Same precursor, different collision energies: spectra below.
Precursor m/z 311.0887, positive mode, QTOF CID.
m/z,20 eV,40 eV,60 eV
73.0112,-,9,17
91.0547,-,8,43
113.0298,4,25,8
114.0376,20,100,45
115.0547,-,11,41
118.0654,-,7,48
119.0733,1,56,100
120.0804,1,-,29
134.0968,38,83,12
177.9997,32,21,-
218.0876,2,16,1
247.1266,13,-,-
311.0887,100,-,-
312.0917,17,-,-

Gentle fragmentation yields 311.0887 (C14H19N2O2S2+) as the main ion, while stronger fragmentation makes 119.0733 (C8H9N+) the main ion.
ADDUCT	[M+H]+
FORMULA	C14H18N2O2S2
SMILES	CCc1cccc(C)c1NS(=O)(=O)c1sc(C)nc1C
NAME	N-(2-ethyl-6-methylphenyl)-2,4-dimethyl-1,3-thiazole-5-sulfonamide
